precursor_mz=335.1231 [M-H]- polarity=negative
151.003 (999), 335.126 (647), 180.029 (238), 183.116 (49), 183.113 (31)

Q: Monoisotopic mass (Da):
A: 336.1308
Q: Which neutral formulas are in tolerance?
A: C17H21FN2O2S (-1.2 ppm), C16H20N2O6 (-5.2 ppm), C12H16F4N6O (-5.3 ppm), C8H22ClFN6O5 (-6.1 ppm), C21H21O2P (+7.3 ppm); 62 CHNOPSFCl formulas within 10 ppm
Q: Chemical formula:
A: C17H21FN2O2S
Q: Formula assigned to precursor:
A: C17H20FN2O2S-
Q: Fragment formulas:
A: 183.113 C9H15N2O2-; 180.029 C9H7FNS-; 151.003 C8H4FS-
Q: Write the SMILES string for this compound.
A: CC(NC(=O)NCc1cc2cc(F)ccc2s1)C1CCOCC1
Q: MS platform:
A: Bruker timsTOF Pro 2
Q: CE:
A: stepped 20/40/60 eV
Q: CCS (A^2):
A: 178.0
